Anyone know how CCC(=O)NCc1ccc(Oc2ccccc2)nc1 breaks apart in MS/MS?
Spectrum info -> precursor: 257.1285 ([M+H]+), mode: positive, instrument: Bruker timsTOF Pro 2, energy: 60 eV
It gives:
large (> 30 %): 77.039 [C6H5+], 80.050 [C5H6N+], 108.045 [C6H6NO+], 128.060
medium (5–30 %): 78.034 [C5H4N+], 104.050, 107.061 [C6H7N2+], 108.069 [C6H8N2+], 127.055, 129.069, 154.066 [C11H8N+], 156.082 [C11H10N+]
